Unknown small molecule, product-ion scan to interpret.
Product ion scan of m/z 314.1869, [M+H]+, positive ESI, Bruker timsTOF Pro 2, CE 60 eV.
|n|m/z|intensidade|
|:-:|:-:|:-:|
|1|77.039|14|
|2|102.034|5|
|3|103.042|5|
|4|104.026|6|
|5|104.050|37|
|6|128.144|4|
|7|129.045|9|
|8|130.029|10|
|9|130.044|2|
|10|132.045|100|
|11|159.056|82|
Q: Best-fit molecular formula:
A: C18H23N3O2
Q: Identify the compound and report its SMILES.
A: CCC1CCCN(C(=O)Cn2ncc3ccccc3c2=O)CC1
